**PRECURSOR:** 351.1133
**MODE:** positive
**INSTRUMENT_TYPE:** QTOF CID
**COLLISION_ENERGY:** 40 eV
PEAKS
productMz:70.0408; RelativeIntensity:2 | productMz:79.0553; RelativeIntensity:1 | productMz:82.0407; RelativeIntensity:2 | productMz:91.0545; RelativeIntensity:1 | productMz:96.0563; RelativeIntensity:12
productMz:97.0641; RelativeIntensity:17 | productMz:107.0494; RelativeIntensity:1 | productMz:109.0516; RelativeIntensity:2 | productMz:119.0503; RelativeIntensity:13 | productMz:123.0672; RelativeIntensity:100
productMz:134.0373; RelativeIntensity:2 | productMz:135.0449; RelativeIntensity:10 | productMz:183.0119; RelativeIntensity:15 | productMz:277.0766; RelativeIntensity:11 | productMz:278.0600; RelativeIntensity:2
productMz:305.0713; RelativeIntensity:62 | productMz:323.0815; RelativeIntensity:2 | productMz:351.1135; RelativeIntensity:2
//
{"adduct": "[M+H]+", "neutral_losses": "C2H6O (ethanol) to 305.0713", "formula": "C15H18N4O4S", "smiles": "CCOC(=O)c1cc(S(=O)(=O)N2CCn3cnnc3C2)ccc1C", "name": "ethyl 2-methyl-5-{5H,6H,7H,8H-[1,2,4]triazolo[4,3-a]pyrazine-7-sulfonyl}benzoate"}
